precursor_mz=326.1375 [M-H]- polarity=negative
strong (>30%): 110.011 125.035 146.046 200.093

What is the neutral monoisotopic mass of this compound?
327.1444
Possible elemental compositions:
C15H17N7O2 (+1.2 ppm), C9H23Cl2N9 (-1.7 ppm), C11H22FN3O7 (+1.8 ppm), C14H21F4NO3 (-3.0 ppm), C12H21ClF3N5 (+3.1 ppm); 22 CHNOPSFCl formulas within 5 ppm
What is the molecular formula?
C15H17N7O2
SMILES:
COc1cnc(OC2CCN(c3ncnc4nc[nH]c34)CC2)nc1
Instrument:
Orbitrap ID-X
Which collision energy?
NCE 45
